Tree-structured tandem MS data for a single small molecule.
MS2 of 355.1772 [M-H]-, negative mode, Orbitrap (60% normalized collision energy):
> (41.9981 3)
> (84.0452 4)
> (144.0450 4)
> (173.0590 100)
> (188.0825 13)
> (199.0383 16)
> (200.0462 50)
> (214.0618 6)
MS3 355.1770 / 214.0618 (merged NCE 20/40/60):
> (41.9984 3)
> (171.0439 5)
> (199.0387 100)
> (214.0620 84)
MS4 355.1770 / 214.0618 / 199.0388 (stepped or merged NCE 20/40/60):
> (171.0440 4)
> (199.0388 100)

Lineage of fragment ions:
C19H23N4O3-, minus C8H15NO gives C11H8N3O2-, minus CH3 gives C10H5N3O2-
formula	C19H24N4O3
smiles	C1CCC(=O)N1C(C(=O)Nc1cc(-c2ccccc2OC)[nH]n1)C(C)C
